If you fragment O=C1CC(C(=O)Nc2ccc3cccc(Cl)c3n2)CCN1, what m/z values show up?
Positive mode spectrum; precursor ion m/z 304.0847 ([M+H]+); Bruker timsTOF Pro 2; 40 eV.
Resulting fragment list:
[179.0375:100] C9H8ClN2+
[126.0555:45] C6H8NO2+
[98.0604:31] C5H8NO+
[162.0107:10] C9H5ClN+
[70.0651:4] C4H8N+
[258.0793:3] C14H13ClN3+
